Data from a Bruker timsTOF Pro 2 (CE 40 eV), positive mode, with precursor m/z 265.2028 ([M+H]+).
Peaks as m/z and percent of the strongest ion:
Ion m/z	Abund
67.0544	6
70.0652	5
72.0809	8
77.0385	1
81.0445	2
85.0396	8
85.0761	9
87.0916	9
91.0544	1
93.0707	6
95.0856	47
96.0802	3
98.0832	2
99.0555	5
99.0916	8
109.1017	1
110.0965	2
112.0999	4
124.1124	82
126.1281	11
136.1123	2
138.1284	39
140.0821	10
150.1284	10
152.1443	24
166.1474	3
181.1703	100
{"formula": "C14H24N4O", "smiles": "n1nc(C)oc1CN1CCN(C)CC12CCCCC2", "name": "4-methyl-1-[(5-methyl-1,3,4-oxadiazol-2-yl)methyl]-1,4-diazaspiro[5.5]undecane"}
